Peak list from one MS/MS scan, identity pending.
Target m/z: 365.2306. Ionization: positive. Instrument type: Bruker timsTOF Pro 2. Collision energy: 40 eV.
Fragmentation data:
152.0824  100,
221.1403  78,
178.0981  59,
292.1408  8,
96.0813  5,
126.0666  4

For [M+H]+ the neutral molecule weighs 365.2306 - 1.0073 = 364.2233.
Of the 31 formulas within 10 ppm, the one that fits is C17H28N6O3 (+2.8 ppm, RDBE 7).
Given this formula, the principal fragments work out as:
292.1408 C13H18N5O3+, loss of C4H11N
221.1403 C11H17N4O+, loss of C6H12N2O2
178.0981 C9H12N3O+, loss of C8H17N3O2
152.0824 C7H10N3O+, loss of C10H19N3O2
126.0666 C5H8N3O+, loss of C12H21N3O2
96.0813 C6H10N+, loss of C11H19N5O3
Identified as c1(OC)ccnc(N2CCN(C(C)C(=O)NC(=O)NC(C)(C)C)CC2)n1 (molecular formula C17H28N6O3).
